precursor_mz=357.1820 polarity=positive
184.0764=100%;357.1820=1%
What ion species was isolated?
[M+H]+
Monoisotopic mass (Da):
356.1736
Formulas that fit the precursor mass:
C21H20N6 (-0.6 ppm), C20H24N2O4 (+3.1 ppm), C10H23ClF2N10 (-4.6 ppm), C15H24F4N2O3 (+6.8 ppm), C11H23F3N8S (+8.1 ppm); 58 CHNOPSFCl formulas within 10 ppm
Which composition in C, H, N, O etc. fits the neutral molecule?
C20H24N2O4
Label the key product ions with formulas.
184.0764 C12H10NO+
Canonical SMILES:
Cn1c(C(=O)N(CCC(=O)O)C2CCOCC2)ccc1-c1ccccc1
Best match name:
3-[1-(1-methyl-5-phenyl-1H-pyrrol-2-yl)-N-(oxan-4-yl)formamido]propanoic acid
Instrument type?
Bruker timsTOF Pro 2
Collision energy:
20 eV
Collision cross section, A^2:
188.3
